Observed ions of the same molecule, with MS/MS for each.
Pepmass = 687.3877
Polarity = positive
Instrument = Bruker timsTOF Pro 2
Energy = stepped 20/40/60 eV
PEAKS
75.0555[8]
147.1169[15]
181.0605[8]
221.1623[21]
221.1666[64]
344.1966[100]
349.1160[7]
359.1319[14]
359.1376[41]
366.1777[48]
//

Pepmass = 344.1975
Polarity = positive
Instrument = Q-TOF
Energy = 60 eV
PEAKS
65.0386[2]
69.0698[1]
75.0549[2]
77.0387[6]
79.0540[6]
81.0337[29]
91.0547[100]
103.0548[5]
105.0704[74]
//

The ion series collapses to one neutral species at 343.1902 from 687.3877 as [2M+H]+; 343.1902 from 344.1975 as [M+H]+.
Formula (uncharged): C19H25N3O3. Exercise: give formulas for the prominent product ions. from the [M+H]+ precursor, 105.0704 C8H9+, 103.0548 C8H7+, 81.0337 C5H5O+, 79.0540 C6H7+, 77.0387 C6H5+. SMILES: CC(NC(=O)CNC(=O)NCc1ccco1)C(C)(C)c1ccccc1.
